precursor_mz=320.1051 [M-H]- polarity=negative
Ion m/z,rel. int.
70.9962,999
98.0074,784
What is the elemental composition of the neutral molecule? C13H18F3N3OS. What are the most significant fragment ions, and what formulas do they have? 98.0074 C4H4NS-. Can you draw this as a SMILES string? Cc1ncsc1C(=O)NCC1CCN(CC(F)(F)F)CC1. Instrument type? Bruker timsTOF Pro 2. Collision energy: 40 eV. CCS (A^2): 174.8.
